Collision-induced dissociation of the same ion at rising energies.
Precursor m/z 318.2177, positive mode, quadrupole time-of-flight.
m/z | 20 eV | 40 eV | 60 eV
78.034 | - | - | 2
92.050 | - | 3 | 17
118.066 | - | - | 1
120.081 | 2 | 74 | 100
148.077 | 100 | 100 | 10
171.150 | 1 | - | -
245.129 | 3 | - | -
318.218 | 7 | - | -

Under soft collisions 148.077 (C9H10NO+) leads; under hard collisions 120.081 (C8H10N+) leads.
1. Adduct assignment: [M+H]+
2. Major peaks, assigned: 148.077 C9H10NO+, 120.081 C8H10N+, 92.050 C6H6N+
3. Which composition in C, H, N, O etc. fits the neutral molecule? C18H27N3O2
4. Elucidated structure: CCN(CC)C(=O)C1CCCN1C(=O)CCCc1ccccn1
